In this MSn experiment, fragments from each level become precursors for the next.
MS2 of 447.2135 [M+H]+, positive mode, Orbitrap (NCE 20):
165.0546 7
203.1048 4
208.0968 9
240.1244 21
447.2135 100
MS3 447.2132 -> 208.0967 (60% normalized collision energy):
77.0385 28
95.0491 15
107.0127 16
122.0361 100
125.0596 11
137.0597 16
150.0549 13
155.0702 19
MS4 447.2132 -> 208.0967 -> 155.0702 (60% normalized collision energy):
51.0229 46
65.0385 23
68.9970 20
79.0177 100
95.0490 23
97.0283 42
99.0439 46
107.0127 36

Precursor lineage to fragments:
C24H27N6O3+ -(C13H13N5)-> C11H14NO3+ -(C3H3N)-> C8H11O3+
Question: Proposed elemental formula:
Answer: C24H26N6O3
Question: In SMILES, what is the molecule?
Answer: COc1cc(OC)cc(C(=O)NCCn2ncc3c(NCCc4ccccc4)ncnc32)c1
